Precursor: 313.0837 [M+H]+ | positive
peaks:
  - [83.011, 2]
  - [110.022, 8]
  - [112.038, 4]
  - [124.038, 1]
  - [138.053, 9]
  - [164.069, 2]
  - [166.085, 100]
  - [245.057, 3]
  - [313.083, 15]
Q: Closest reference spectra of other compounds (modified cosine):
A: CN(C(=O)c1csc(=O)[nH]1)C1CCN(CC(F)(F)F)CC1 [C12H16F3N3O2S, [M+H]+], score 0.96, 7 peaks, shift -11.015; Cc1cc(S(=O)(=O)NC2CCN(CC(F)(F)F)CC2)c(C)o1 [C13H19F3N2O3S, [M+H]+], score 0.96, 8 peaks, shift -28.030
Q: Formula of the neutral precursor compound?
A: C11H15F3N2O3S
Q: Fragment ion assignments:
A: 245.057 C7H12F3N2O2S+, 166.085 C7H11F3N+, 138.053 C5H7F3N+, 112.038 C3H5F3N+, 110.022 C3H3F3N+
Q: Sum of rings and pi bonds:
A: 4
Q: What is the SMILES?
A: O=S(=O)(NC1CCN(CC(F)(F)F)CC1)c1ccco1
Q: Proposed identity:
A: N-[1-(2,2,2-trifluoroethyl)piperidin-4-yl]furan-2-sulfonamide
Q: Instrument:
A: Bruker timsTOF Pro 2
Q: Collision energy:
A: stepped 20/40/60 eV
Q: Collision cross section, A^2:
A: 158.6
